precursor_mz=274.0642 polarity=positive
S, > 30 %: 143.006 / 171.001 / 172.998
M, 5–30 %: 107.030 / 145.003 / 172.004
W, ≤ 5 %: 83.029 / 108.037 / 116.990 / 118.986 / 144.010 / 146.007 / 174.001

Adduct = [M+H]+
Formula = C12H13ClFNO3
Groups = ester; amide; benzene ring; aryl fluoride; aryl chloride
Name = ethyl 2-[(2-chloro-4-fluoro-5-methylphenyl)formamido]acetate
Smiles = c1(C(=O)NCC(=O)OCC)cc(C)c(F)cc1Cl
Instrument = Bruker timsTOF Pro 2
Collision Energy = 40 eV
Ccs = 156.4
